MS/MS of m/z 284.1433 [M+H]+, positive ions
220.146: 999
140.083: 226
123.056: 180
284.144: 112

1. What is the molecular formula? C13H21N3O2S
2. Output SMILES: S(C)(=O)C1CCCC(NC(=O)c2ccn(CC)n2)C1
3. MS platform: Bruker timsTOF Pro 2
4. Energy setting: 20 eV
5. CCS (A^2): 163.5
